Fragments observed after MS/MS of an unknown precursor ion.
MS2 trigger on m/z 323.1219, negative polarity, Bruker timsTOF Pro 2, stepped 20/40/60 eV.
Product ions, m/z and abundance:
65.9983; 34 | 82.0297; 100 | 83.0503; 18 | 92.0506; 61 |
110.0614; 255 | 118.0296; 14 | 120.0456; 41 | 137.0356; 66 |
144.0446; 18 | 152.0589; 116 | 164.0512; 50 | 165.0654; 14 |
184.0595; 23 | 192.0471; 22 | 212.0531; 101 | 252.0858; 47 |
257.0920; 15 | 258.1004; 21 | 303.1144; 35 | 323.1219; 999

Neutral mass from [M-H]-: 323.1219 + 1.0073 = 324.1292 Da.
Exam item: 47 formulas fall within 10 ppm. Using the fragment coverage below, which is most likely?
C9H18F2N8OS -0.2 ppm, 100%
C16H18F2N2O3 +1.9 ppm, 100%
C16H21FN2O2S -4.9 ppm, 98%
C10H19F2N6O2P +5.1 ppm, 100%
C9H15F3N8O2 +6.7 ppm, 100%
Tie-break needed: C16H18F2N2O3 = C9H15F3N8O2 on fragment coverage. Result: C16H18F2N2O3 (+1.9 ppm, RDBE 8).
Going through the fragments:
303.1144 C16H16FN2O3-, loss of hydrogen fluoride (FH)
212.0531 C10H8F2NO2-, loss of C6H9NO
164.0512 C9H7FNO-, loss of C7H10FNO2
152.0589 C7H8N2O2-, loss of C9H9F2O
137.0356 C6H5N2O2-, loss of C10H12F2O
120.0456 C7H6NO-, loss of C9H11F2NO2
110.0614 C6H8NO-, loss of C10H9F2NO2
92.0506 C6H6N-, loss of C10H11F2NO3
82.0297 C4H4NO-, loss of C12H13F2NO2
Fragment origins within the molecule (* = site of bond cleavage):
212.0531 *C(=O)NCc1cccc(OCC(F)F)c1
152.0589 *NC(=O)c1c(CC)noc1C
120.0456 *NCc1cccc(O*)c1
110.0614 *c1c(CC)noc1C
The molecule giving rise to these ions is CCc1noc(C)c1C(=O)NCc1cccc(OCC(F)F)c1 (C16H18F2N2O3).
